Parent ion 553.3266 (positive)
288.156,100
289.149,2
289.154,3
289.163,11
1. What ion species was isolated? [2M+Na]+
2. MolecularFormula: C15H23NO3
3. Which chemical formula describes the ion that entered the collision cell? C30H46N2NaO6+
4. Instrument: Bruker timsTOF Pro 2
5. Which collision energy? 20/40/60 eV combined
6. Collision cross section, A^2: 233.1
